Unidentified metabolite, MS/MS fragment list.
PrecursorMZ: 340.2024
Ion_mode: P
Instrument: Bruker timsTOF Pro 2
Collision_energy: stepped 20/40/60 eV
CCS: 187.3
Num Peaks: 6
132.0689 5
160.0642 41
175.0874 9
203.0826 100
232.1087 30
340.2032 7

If [M+H]+ is correct, the neutral compound is 340.2024 - 1.0073 = 339.1951 Da.
Of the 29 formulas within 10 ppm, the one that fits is C20H25N3O2 (+1.3 ppm, RDBE 10).
Subformula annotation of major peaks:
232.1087 C12H14N3O2+, loss of C8H12
203.0826 C11H11N2O2+, loss of C9H15N
175.0874 C10H11N2O+, loss of C10H15NO
160.0642 C9H8N2O+, loss of C11H18NO
132.0689 C8H8N2+, loss of C12H18NO2
Annotation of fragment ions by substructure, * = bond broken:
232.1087 *CN(*)C(=O)c1ccc2c(c1)NC(=O)C(C)N2C
203.0826 *C(=O)c1ccc2c(c1)NC(=O)C(C)N2C
175.0874 *c1ccc2c(c1)NC(=O)C(C)N2C
Compound: C1(C2CC2)CN(C(=O)c2ccc3c(c2)NC(=O)C(C)N3C)C1C1CC1; Formula: C20H25N3O2
